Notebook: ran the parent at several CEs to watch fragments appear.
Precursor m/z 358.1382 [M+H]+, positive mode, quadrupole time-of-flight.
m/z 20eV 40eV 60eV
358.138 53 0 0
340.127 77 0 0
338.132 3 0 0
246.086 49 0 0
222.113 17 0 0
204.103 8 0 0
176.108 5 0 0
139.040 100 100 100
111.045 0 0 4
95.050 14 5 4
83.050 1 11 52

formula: C16H18F3N3O3
smiles: Cc1cc(CO)oc1C(=O)N1CCC(n2ccc(C(F)(F)F)n2)CC1
